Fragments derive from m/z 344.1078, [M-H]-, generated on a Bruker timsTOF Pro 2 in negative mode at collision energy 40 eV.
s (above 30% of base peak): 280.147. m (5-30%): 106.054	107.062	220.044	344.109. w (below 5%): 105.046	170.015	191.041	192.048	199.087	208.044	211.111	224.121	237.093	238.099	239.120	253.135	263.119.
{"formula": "C17H19N3O3S", "smiles": "C1CCC(=O)N1c1ccc(S(=O)(=O)Nc2ccc(C)cn2)c(C)c1"}
